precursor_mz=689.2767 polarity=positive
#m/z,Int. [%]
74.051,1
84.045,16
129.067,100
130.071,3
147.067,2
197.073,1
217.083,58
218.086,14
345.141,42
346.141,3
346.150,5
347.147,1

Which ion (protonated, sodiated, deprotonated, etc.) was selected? [2M+H]+
Best-fit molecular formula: C19H18F2N2O2
Give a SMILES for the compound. O=C1CCC(C(=O)NC(Cc2cccc(F)c2)c2cccc(F)c2)N1
Instrument: Bruker timsTOF Pro 2
Collision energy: 40 eV
CCS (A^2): 243.4
